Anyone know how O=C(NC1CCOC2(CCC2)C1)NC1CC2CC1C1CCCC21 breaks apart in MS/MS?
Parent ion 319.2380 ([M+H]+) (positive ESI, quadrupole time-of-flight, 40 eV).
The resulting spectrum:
strong (>30%): 74.060 79.054 81.070 95.086 125.096 135.117 142.123 195.149
CCS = 182.2
